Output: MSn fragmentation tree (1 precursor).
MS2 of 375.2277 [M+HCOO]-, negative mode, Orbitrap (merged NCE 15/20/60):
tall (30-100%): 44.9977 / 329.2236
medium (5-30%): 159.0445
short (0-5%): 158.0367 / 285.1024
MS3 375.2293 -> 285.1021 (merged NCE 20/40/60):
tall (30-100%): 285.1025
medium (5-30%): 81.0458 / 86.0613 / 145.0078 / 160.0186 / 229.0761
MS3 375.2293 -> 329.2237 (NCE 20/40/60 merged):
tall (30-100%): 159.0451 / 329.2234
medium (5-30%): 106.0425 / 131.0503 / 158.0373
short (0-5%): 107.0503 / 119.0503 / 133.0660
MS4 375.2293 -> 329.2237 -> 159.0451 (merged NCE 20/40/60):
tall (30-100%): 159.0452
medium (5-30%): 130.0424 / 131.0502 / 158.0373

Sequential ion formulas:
C21H31N2O4- -(CH2O2)-> C20H29N2O2- -(C10H22N2)-> C10H7O2-
1. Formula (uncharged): C20H30N2O2
2. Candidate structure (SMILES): CCN(CC)CC1CCN(C(=O)C2CC2c2cccc(O)c2)CC1
3. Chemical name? rac-3-[(1R,2R)-2-{4-[(diethylamino)methyl]piperidine-1-carbonyl}cyclopropyl]phenol
